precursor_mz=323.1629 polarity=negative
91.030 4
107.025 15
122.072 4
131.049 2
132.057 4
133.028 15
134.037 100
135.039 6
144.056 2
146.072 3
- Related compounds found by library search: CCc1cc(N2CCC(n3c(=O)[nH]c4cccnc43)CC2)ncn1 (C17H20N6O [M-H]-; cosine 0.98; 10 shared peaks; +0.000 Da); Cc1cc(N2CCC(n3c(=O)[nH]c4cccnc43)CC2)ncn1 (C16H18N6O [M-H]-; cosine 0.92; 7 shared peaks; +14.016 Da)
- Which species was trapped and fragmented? [M-H]-
- Calc. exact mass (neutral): 324.1699
- Candidate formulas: C17H20N6O (+1.0 ppm), C14H29FN2OS2 (-1.1 ppm), C11H22F2N6O3 (-6.1 ppm), C13H26ClFN4O2 (-8.2 ppm); 34 CHNOPSFCl formulas within 10 ppm
- Suggest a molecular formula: C17H20N6O
- Key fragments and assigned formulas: 146.072 C8H8N3-, 134.037 C6H4N3O-, 132.057 C7H6N3-, 122.072 C6H8N3-, 91.030 C5H3N2-
- Which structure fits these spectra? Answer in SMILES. Cc1cc(N2CCC(n3c(=O)[nH]c4cccnc43)CC2)nc(C)n1
- Which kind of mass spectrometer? Bruker timsTOF Pro 2
- Collision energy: 60 eV
- CCS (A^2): 188.2
